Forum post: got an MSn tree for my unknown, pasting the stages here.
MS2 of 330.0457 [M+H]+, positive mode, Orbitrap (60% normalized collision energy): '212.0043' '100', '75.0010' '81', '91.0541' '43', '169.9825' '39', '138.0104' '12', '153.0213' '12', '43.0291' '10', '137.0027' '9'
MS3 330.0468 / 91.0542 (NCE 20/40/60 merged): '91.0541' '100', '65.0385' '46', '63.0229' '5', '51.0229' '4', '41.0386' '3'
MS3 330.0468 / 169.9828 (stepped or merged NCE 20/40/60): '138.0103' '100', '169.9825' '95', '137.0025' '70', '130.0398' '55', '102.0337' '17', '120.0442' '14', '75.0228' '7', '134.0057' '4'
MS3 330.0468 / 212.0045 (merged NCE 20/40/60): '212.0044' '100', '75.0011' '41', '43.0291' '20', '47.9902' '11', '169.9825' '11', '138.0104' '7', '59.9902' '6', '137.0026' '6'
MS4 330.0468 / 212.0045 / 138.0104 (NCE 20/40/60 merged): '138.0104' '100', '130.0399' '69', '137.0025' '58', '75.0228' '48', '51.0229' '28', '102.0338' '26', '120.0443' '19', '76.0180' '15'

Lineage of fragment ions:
C16H13ClN3OS+, minus C9H6ClN3OS gives C7H7+
C16H13ClN3OS+, minus C8H6O gives C8H7ClN3S+
Best-fit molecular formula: C16H12ClN3OS
Putative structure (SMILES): O=C(Cc1ccccc1)Nc1nnc(-c2ccccc2Cl)s1
